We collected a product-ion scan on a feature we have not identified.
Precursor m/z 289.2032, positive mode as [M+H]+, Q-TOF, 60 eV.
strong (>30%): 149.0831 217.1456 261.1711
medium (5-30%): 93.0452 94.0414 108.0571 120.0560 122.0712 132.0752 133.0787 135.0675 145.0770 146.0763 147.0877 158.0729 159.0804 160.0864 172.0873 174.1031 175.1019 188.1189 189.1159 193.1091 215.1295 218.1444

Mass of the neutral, [M+H]+ basis: 289.2032 - 1.0073 = 288.1959 Da
Formula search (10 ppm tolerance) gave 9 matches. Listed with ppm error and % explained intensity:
C14H29N2O2P -2.6 ppm, 71%
C16H24N4O +3.2 ppm, 86%
C9H21FN10 +8.5 ppm, 53%
C16H24N4O (+3.2 ppm, RDBE 7) gives the best fit to the product ions.
Fragment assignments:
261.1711 C14H21N4O+, loss of ethylene (C2H4)
217.1456 C12H17N4+, loss of C4H8O
215.1295 C12H15N4+, loss of C4H10O
193.1091 C9H13N4O+, loss of C7H12
189.1159 C10H13N4+, loss of C6H12O
188.1189 C11H14N3+, loss of C5H11NO
174.1031 C10H12N3+, loss of C6H13NO
149.0831 C7H9N4+, loss of C9H16O
120.0560 C6H6N3+, loss of C10H19NO
Matched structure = 7-[2-(morpholin-4-yl)pyrimidin-4-yl]-7-azaspiro[3.5]nonane, C16H24N4O, c1cc(N2CCC3(CCC3)CC2)nc(N2CCOCC2)n1
